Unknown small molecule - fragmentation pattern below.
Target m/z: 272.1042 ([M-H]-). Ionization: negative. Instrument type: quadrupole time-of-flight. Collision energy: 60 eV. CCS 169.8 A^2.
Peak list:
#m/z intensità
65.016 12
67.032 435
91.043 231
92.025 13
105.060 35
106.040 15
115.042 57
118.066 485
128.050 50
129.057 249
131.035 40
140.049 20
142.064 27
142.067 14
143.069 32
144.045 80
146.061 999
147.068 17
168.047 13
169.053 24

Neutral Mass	273.1113
Precursor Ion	C14H14N3O3-
Formula	C14H15N3O3
Groups	ester, amide, methoxy, benzene ring, pyrazole
Smiles	COC(=O)CCc1cccc(NC(=O)c2cc[nH]n2)c1
